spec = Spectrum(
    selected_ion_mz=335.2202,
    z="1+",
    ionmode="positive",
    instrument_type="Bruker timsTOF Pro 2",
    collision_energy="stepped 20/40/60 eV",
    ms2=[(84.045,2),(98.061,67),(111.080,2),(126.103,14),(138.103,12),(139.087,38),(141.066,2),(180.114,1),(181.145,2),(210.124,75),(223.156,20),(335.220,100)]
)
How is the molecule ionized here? [M+H]+. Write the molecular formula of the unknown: C16H26N6O2. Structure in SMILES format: CC(C)c1nnc(C2CN(Cc3nnc(C(C)C)n3C)CCO2)o1.
